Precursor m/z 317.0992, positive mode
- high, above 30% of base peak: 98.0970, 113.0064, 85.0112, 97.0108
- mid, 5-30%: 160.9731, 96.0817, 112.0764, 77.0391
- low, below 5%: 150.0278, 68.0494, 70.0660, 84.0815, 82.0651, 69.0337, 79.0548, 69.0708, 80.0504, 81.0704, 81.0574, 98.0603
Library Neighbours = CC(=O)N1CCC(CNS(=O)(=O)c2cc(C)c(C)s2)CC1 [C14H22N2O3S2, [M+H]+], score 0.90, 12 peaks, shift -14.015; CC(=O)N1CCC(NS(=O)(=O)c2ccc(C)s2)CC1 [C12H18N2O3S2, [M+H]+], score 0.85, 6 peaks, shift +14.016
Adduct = [M+H]+
Neutral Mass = 316.0915
Formula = C13H20N2O3S2
Fragments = 98.0970 C6H12N+, 97.0108 C5H5S+, 85.0112 C4H5S+
Rdbe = 5
Groups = amide, sulfonamide, piperidine, thiophene
Smiles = c1(S(=O)(=O)NCC2CCN(C(C)=O)CC2)ccc(C)s1
Instrument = Bruker timsTOF Pro 2
Collision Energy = 60 eV
Ccs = 167.8
